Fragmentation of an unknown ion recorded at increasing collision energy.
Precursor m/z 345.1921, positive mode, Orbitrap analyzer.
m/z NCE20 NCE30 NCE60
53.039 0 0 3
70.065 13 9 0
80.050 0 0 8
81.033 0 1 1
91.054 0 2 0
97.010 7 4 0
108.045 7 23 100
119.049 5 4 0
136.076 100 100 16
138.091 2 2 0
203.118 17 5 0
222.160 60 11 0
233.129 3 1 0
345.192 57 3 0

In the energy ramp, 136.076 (C8H10NO+) starts as the base peak and 108.045 (C6H6NO+) ends as it.
1. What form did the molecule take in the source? [M+H]+
2. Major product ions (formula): 222.160 C12H20N3O+; 203.118 C12H15N2O+; 136.076 C8H10NO+; 108.045 C6H6NO+; 70.065 C4H8N+
3. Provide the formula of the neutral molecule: C18H24N4O3
4. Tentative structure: CCOc1ccc(CN2CCC(NC(=O)NCc3ccco3)C2)cn1
5. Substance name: 3-{1-[(6-ETHOXYPYRIDIN-3-YL)METHYL]PYRROLIDIN-3-YL}-1-[(FURAN-2-YL)METHYL]UREA
